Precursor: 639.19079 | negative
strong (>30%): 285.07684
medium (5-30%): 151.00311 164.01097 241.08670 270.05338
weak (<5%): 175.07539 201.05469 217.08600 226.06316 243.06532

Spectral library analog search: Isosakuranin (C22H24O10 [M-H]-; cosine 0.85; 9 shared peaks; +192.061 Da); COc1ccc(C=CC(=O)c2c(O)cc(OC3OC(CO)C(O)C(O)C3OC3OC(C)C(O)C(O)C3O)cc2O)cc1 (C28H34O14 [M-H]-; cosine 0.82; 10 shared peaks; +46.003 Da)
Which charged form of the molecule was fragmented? [M+HCOO]-
Monoisotopic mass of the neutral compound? 594.1949
Provide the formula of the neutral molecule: C28H34O14
Which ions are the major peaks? 285.07684 C16H13O5-; 270.05338 C15H10O5-; 243.06532 C14H11O4-; 241.08670 C15H13O3-; 217.08600 C13H13O3-; 164.01097 C8H4O4-; 151.00311 C7H3O4-
Structural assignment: COc1ccc(C2CC(=O)c3c(O)cc(OC4OC(CO)C(O)C(O)C4OC4OC(C)C(O)C(O)C4O)cc3O2)cc1
Name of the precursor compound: Poncirin
Known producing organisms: Citrus maxima, Citrus trifoliata, Citrus reticulata, Citrus deliciosa and 3 more
Instrument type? Orbitrap ID-X
Energy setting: NCE 60
